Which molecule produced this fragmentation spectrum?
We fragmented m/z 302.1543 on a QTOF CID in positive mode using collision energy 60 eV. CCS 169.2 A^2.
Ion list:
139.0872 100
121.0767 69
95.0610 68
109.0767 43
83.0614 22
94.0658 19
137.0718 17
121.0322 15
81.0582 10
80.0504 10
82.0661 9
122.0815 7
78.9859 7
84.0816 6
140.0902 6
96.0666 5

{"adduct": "[M+H]+", "neutral_mass": "301.1460", "precursor_ion": "C13H24N3O3S+", "fragments": "139.0872 C7H11N2O+, 121.0767 C7H9N2+, 109.0767 C6H9N2+, 95.0610 C5H7N2+, 83.0614 C4H7N2+", "formula": "C13H23N3O3S", "smiles": "Cc1cnn(CC2CN(CCCS(C)(=O)=O)CCO2)c1"}
